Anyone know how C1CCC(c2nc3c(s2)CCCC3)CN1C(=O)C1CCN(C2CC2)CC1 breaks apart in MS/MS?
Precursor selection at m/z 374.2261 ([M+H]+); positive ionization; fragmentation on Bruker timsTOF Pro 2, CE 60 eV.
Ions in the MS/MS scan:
s (>30%): 124.112,152.107
m (5-30%): 80.050,82.065,94.065,96.081,134.097,194.100
CCS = 192.6
